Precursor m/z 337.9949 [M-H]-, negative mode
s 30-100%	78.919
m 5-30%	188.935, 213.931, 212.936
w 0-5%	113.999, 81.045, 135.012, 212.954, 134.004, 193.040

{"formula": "C13H11BrFN3O2", "fragments": "213.931 C7H2BrFNO-, 212.936 C8H3BrFO-, 188.935 C6H3BrFO-, 81.045 C4H5N2-, 78.919 Br-", "diagnostic_ions": "78.919 = bromide", "smiles": "Brc1cc2c(cc1F)OCC2NC(=O)c1ccnn1C", "instrument": "Bruker timsTOF Pro 2", "collision_energy": "60 eV", "ccs": "165.8"}
